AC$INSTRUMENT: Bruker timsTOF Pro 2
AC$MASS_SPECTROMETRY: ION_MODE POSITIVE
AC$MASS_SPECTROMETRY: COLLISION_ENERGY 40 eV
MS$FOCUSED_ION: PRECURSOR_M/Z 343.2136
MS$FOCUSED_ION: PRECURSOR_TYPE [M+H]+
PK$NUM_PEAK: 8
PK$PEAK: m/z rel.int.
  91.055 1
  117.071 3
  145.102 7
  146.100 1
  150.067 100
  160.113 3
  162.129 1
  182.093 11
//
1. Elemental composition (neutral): C19H26N4O2
2. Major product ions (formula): 182.093 C8H12N3O2+; 150.067 C7H8N3O+; 145.102 C11H13+; 117.071 C9H9+
3. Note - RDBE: 9
4. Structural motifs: methoxy; urea; benzene ring; pyrrolidine; pyrazole
5. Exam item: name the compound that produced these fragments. N-[3-(2-methoxyethyl)-1-methyl-1H-pyrazol-5-yl]-2-methyl-3-phenylpyrrolidine-1-carboxamide
6. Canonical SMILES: COCCc1cc(NC(=O)N2CCC(c3ccccc3)C2C)n(C)n1
